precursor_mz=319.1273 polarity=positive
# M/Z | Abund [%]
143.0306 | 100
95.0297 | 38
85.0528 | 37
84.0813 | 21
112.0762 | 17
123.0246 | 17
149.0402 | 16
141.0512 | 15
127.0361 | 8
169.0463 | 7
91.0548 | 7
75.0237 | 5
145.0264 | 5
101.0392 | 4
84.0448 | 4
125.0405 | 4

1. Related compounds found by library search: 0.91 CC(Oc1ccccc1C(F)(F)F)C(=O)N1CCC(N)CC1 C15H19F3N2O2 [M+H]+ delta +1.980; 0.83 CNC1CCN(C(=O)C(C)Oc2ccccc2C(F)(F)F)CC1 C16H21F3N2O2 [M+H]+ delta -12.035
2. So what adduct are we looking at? [M+H]+
3. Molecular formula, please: C14H17F3N2O3
4. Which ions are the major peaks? 143.0306 C7H5F2O+; 123.0246 C7H4FO+; 112.0762 C6H10NO+; 85.0528 C4H7NO+; 84.0813 C5H10N+
5. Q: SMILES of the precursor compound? NC(=O)C1COCCN1CCOc1ccccc1C(F)(F)F
6. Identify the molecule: 4-{2-[2-(trifluoromethyl)phenoxy]ethyl}morpholine-3-carboxamide
7. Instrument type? Bruker timsTOF Pro 2
8. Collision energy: 60 eV
